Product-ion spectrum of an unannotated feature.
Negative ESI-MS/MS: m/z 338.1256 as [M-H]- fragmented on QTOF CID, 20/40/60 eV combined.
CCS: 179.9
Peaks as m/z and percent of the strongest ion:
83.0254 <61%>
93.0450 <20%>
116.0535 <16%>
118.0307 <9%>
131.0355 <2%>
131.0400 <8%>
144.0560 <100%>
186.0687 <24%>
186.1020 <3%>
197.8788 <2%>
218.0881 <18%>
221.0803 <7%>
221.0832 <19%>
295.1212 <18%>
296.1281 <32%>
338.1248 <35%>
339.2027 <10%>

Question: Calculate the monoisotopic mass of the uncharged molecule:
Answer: 339.1331
Question: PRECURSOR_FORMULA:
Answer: C17H16N5O3-
Question: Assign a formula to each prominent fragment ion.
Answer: 186.0687 C10H8N3O-, 116.0535 C8H6N-, 83.0254 C3H3N2O-
Question: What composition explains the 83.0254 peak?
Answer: C3H3N2O-
Question: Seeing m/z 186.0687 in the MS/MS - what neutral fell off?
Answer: C7H8N2O2
Question: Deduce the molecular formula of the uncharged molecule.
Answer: C17H17N5O3
Question: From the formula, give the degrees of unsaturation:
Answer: 12
Question: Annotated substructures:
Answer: methoxy, urea, benzene ring, pyridine
Question: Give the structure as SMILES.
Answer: COc1ccccc1C(NC(=O)Nc1cccnc1)c1noc(C)n1
Question: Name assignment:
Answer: 3-[(2-methoxyphenyl)(5-methyl-1,2,4-oxadiazol-3-yl)methyl]-1-(pyridin-3-yl)urea
